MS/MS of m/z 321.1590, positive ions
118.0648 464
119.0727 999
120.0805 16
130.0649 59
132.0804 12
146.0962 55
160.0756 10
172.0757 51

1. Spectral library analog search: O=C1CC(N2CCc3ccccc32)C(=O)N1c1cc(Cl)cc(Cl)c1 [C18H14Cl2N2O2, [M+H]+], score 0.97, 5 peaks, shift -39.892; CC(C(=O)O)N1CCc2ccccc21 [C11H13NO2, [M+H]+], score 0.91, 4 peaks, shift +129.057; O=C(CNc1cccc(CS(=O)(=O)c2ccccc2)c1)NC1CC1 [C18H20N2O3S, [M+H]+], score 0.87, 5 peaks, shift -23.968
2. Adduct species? [M+H]+
3. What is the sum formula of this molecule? C20H20N2O2
4. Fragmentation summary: 172.0757 C11H10NO+, 146.0962 C10H12N+, 130.0649 C9H8N+, 119.0727 C8H9N+, 118.0648 C8H8N+
5. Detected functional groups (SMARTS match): imide, aniline nitrogen, benzene ring
6. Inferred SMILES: CCc1ccccc1N1C(=O)CC(N2CCc3ccccc32)C1=O
7. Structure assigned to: 3-(2,3-dihydro-1H-indol-1-yl)-1-(2-ethylphenyl)pyrrolidine-2,5-dione
8. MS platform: Orbitrap ID-X
9. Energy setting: 60% (normalized)
